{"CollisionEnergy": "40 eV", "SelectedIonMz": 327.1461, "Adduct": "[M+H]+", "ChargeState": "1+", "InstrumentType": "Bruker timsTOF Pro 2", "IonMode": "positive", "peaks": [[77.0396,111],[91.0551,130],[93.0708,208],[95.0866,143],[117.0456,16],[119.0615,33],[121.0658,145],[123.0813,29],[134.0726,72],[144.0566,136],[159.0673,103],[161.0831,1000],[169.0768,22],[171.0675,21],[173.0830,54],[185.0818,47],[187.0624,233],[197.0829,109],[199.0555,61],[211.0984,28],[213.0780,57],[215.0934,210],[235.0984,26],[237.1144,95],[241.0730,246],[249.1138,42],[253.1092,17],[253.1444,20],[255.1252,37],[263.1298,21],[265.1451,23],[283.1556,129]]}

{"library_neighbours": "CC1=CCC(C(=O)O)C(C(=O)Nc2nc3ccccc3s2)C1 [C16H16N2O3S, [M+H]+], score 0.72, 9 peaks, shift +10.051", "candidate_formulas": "C14H25ClF2N2S (-2.1 ppm), C16H26Cl2F2 (+2.6 ppm), C17H18N4O3 (+2.9 ppm), C9H19F5N4O3 (+3.3 ppm), C11H23ClN4O5 (+9.6 ppm); 44 CHNOPSFCl formulas within 10 ppm", "formula": "C17H18N4O3", "fragments": "241.0730 C12H9N4O2+; 215.0934 C11H11N4O+; 187.0624 C9H7N4O+; 161.0831 C8H9N4+; 144.0566 C8H6N3+; 121.0658 C8H9O+; 95.0866 C7H11+; 93.0708 C7H9+", "diagnostic_ions": "77.0396 = phenyl", "rdbe": "11", "smiles": "O=C(O)C1(C(=O)Nc2cccc(-c3nnc[nH]3)c2)CC2(CCC2)C1"}
